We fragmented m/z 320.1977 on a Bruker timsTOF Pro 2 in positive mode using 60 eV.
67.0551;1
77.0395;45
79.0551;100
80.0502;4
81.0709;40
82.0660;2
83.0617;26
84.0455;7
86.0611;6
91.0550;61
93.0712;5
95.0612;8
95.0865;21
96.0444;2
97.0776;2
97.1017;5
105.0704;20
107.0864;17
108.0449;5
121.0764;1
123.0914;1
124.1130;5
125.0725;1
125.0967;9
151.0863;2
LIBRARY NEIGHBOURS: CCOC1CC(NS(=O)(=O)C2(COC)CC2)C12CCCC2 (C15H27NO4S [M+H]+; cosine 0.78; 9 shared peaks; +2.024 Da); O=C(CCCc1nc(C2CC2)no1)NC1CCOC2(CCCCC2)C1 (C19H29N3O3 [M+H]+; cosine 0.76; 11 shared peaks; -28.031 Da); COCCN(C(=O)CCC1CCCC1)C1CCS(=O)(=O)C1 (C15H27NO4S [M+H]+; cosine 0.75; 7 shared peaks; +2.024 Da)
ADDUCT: [M+H]+
FORMULA: C17H25N3O3
SMILES: O=C(CCCc1nc(C2CC2)no1)NC1CCCC2OCCC12
